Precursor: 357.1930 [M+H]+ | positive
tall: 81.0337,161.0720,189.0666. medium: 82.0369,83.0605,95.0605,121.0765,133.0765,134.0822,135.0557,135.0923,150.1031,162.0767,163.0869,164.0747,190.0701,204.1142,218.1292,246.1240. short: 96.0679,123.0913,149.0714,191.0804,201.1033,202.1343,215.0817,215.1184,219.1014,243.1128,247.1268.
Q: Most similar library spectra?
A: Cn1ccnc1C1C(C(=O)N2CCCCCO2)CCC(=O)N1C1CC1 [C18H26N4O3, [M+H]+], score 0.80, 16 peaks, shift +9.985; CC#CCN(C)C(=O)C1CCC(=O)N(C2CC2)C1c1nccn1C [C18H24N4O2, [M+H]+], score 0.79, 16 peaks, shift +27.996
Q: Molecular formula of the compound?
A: C19H24N4O3
Q: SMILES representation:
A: CN(Cc1ccco1)C(=O)C1CCC(=O)N(C2CC2)C1c1nccn1C
Q: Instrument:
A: Bruker timsTOF Pro 2
Q: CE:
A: 40 eV
Q: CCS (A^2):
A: 178.9
